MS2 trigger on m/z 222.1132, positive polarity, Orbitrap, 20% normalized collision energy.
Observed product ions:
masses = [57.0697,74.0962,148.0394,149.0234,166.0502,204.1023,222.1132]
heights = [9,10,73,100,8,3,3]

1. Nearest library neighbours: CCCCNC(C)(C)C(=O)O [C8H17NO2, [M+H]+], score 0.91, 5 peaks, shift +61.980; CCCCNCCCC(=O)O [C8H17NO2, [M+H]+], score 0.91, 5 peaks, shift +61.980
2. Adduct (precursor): [M+H]+
3. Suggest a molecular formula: C12H15NO3
4. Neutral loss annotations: C4H8 (butene) to 166.0502
5. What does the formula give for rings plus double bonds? 6
6. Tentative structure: CC(C)(C)NC(=O)c1ccccc1C(=O)O
